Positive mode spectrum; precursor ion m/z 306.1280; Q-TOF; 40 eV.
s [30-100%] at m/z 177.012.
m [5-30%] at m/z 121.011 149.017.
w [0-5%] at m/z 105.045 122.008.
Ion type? [M+H]+. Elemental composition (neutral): C15H19N3O2S. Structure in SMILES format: CC(C)(O)C1CCCN1C(=O)c1ccc(-c2cc[nH]n2)s1. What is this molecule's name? 2-{1-[5-(1H-pyrazol-3-yl)thiophene-2-carbonyl]pyrrolidin-2-yl}propan-2-ol.
